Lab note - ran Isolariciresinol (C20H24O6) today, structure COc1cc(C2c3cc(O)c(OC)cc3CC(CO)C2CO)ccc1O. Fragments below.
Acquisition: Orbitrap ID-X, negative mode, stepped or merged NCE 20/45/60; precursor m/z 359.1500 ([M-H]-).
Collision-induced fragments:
strong (>30%): 313.107 [C18H17O5-] 359.149 [C20H23O6-]
medium (5-30%): 159.044 [C10H7O2-] 344.124 [C19H20O6-]
